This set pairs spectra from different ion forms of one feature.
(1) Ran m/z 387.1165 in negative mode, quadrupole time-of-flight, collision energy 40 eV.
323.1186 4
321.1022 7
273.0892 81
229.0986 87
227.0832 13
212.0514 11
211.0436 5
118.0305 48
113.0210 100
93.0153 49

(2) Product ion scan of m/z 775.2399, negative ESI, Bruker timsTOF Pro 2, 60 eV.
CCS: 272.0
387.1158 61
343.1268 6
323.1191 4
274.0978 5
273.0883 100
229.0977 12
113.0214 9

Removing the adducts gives 388.1238 from 387.1165 as [M-H]-; 388.1236 from 775.2399 as [2M-H]-.
{"formula": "C20H18F2N2O4", "fragments": "from the [M-H]- precursor, 321.1022 C19H14FN2O2-, 273.0892 C14H13N2O4-, 229.0986 C13H13N2O2-, 212.0514 C13H7FNO-, 113.0210 C6H3F2-", "smiles": "O=C(Nc1ccc(C(=O)N2CCC(C(=O)O)CC2)cc1)c1cc(F)ccc1F", "name": "1-[4-(2,5-difluorobenzamido)benzoyl]piperidine-4-carboxylic acid"}
